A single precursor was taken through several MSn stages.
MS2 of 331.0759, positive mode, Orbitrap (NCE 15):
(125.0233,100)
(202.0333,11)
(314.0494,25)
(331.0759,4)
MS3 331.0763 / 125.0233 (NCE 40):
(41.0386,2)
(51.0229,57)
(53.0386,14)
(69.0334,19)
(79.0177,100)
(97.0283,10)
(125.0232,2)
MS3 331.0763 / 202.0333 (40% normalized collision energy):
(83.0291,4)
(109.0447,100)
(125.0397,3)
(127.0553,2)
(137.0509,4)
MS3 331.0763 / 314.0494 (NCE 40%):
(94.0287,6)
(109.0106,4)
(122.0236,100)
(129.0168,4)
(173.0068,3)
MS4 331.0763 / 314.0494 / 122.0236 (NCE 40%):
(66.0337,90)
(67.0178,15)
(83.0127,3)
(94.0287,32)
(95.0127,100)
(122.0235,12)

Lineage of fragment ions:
C13H16FN2O5S+, minus C7H11FN2O2S gives C6H5O3+
C13H16FN2O5S+, minus C5H7NO3 gives C8H9FNO2S+
C13H16FN2O5S+, minus H3N gives C13H13FNO5S+, minus C7H9FO3S gives C6H4NO2+
Question: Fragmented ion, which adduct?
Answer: [M+NH4]+
Question: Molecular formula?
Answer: C13H12FNO5S
Question: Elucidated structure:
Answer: C(NS(=O)(=O)c1ccc(F)cc1C)c1ccc(C(=O)O)o1
